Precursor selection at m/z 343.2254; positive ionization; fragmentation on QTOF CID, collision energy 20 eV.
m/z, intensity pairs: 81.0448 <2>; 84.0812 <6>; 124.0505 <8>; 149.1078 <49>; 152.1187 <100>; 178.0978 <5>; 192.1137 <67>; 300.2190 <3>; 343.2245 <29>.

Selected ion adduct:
[M+H]+
Molecular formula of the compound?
C18H26N6O
Compound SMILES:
O=C(NCc1ccn(C2CCCC2)n1)N1CCC(n2cccn2)CC1
